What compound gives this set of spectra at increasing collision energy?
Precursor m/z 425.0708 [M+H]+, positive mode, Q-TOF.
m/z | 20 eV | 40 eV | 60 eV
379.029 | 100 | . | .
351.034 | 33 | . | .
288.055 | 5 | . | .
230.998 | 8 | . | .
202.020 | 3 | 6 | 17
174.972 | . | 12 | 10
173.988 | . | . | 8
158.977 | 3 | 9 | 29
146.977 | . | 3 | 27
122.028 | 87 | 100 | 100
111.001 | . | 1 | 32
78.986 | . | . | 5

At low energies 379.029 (C14H17Cl2N2O4S+) dominates the spectrum; 122.028 (C3H8NO2S+) does so at high energies.
Fragments: 379.029 C14H17Cl2N2O4S+; 351.034 C13H17Cl2N2O3S+; 202.020 C9H10Cl2N+; 174.972 C7H5Cl2O+; 158.977 C7H5Cl2+; 122.028 C3H8NO2S+
Formula: C16H22Cl2N2O5S
Smiles: O=S(C)(=O)N(C)CC(=O)N(CC)C(C(=O)OCC)c1cc(Cl)cc(Cl)c1
